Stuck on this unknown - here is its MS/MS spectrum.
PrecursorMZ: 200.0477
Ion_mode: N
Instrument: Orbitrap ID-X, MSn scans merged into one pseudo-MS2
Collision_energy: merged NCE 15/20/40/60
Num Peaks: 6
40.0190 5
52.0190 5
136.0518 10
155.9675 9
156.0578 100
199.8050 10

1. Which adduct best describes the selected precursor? [M-H]-
2. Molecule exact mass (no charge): 201.0550
3. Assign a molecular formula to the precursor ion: C7H7FN3O3-
4. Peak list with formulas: 156.0578 C6H7FN3O-; 136.0518 C6H6N3O-
5. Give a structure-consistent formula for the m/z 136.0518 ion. C6H6N3O-
6. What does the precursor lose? CO2 (carbon dioxide) to 156.0578
7. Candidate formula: C7H8FN3O3
8. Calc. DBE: 5
9. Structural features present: carboxylic acid
10. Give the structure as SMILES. O=C(O)c1cn(C2COCC2F)nn1
